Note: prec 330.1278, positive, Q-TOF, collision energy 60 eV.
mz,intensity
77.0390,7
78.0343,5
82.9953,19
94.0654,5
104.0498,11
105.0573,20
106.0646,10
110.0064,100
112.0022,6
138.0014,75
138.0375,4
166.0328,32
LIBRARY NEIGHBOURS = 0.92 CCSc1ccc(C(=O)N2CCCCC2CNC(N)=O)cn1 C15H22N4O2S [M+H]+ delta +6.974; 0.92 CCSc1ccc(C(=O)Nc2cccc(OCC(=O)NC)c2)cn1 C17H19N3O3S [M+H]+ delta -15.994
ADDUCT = [M+H]+
CANDIDATE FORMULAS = C17H19N3O2S (+2.2 ppm), C15H21FNO4P (+4.0 ppm), C13H19N3O7 (-5.4 ppm); 54 CHNOPSFCl formulas within 10 ppm
FORMULA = C17H19N3O2S
FRAGMENTS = 166.0328 C8H8NOS+; 138.0014 C6H4NOS+; 110.0064 C5H4NS+
DIAGNOSTIC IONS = 77.0390 = phenyl
SMILES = c1cc(NC(=O)c2ccc(SCC)nc2)ccc1CNC(C)=O
NAME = N-[4-(acetamidomethyl)phenyl]-6-(ethylsulfanyl)pyridine-3-carboxamide
